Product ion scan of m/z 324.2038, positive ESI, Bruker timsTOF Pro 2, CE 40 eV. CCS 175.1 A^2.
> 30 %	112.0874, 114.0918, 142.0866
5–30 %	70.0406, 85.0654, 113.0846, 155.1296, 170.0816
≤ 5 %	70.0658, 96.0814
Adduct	[M+H]+
Formula	C15H25N5O3
Groups	amide; lactam; alcohol
Smiles	CC(C)n1cnnc1CN(C)C(=O)CN1CCCCC(O)C1=O
Name	2-(3-hydroxy-2-oxoazepan-1-yl)-N-methyl-N-{[4-(propan-2-yl)-4H-1,2,4-triazol-3-yl]methyl}acetamide
